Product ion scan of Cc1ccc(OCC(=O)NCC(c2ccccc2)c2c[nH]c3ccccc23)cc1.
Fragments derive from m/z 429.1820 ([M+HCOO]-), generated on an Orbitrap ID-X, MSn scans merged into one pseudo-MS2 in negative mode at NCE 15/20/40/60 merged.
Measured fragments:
strong (>30%): 106.0657 [C7H8N-] 164.0709 [C9H10NO2-] 383.1743 [C25H23N2O2-]
medium (5-30%): 107.0499 [C7H7O-] 205.0887 206.0966 [C15H12N-] 220.0755
